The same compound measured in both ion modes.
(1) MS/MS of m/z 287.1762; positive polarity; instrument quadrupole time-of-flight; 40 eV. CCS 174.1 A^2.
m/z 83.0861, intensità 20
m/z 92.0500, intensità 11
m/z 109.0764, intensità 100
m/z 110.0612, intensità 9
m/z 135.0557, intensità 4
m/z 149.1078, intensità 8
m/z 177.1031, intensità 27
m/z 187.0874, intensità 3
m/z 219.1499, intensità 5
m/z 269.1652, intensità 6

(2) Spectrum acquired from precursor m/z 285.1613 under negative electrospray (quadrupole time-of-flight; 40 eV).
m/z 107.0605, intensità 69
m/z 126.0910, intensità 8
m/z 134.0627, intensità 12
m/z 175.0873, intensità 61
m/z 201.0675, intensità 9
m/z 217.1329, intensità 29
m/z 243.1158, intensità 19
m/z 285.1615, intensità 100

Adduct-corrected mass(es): 286.1689 from 287.1762 as [M+H]+, 286.1686 from 285.1613 as [M-H]-.
So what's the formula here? C17H22N2O2
Formula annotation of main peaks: from the [M+H]+ precursor, 177.1031 C10H13N2O+, 110.0612 C6H8NO+, 109.0764 C6H9N2+, 92.0500 C6H6N+, 83.0861 C6H11+
Compound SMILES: C1CCCCC1C(=O)Nc1cccc(NC(=O)C2CC2)c1
Substance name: N-(3-cyclopropaneamidophenyl)cyclohexanecarboxamide
